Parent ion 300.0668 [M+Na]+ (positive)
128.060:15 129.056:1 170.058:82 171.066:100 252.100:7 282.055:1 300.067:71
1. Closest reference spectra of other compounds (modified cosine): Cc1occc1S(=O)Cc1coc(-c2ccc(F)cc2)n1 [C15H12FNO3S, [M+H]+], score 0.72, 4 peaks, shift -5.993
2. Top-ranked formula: C14H15NO3S
3. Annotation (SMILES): c1coc(C)c1S(=O)CC(=O)Nc1ccc(C)cc1
4. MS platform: Bruker timsTOF Pro 2
5. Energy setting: stepped 20/40/60 eV
6. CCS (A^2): 241.9
